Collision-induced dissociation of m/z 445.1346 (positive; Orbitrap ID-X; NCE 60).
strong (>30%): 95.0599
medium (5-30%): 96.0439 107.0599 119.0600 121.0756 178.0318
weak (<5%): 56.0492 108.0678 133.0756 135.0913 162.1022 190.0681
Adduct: [M+H]+
Formula: C21H24N4O3S2
Fragments: 178.0318 C9H8NOS+; 107.0599 C6H7N2+; 95.0599 C5H7N2+
Name: 1-{[5-(2-CYCLOPENTYL-1,3-OXAZOL-5-YL)THIOPHEN-2-YL]SULFONYL}-4-(PYRIDIN-2-YL)PIPERAZINE
Smiles: O=S(=O)(c1ccc(-c2cnc(C3CCCC3)o2)s1)N1CCN(c2ccccn2)CC1
